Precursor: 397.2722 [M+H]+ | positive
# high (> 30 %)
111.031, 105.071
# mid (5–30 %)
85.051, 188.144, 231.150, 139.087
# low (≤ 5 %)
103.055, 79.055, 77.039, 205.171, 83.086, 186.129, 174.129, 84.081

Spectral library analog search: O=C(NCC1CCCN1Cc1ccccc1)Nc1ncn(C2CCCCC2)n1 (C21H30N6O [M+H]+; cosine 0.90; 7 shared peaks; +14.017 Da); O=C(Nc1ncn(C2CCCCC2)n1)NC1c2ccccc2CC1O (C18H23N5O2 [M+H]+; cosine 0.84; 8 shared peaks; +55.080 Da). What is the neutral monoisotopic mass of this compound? 396.2638. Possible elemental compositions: C20H41ClO5 (+1.7 ppm), C18H40N2O5S (-2.2 ppm), C22H32N6O (+2.9 ppm); 38 CHNOPSFCl formulas within 10 ppm. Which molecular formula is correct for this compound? C22H32N6O. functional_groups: tertiary amine; urea; benzene ring; pyrrolidine. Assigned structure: O=C(NCC1CCN(CCc2ccccc2)C1)Nc1ncn(C2CCCCC2)n1. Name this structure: 1-(1-cyclohexyl-1H-1,2,4-triazol-3-yl)-3-{[1-(2-phenylethyl)pyrrolidin-3-yl]methyl}urea. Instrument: Bruker timsTOF Pro 2. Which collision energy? 60 eV. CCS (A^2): 206.3.
